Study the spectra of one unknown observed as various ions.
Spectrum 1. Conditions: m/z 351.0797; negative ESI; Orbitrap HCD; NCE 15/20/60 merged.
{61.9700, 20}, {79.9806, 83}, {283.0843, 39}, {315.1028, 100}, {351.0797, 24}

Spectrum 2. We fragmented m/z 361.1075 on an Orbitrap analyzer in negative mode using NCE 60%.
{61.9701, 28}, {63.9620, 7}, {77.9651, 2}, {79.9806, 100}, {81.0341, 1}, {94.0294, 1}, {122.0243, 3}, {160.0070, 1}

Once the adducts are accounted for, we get 316.1103 from 351.0797 as [M+Cl]-, 316.1093 from 361.1075 as [M+HCOO]-.
- Chemical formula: C13H20N2O5S
- Assign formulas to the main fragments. from the [M+Cl]- precursor, 315.1028 C13H19N2O5S-
- Structure, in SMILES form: CCC1(NC(=O)c2cc(S(N)(=O)=O)c(C)o2)CCOCC1
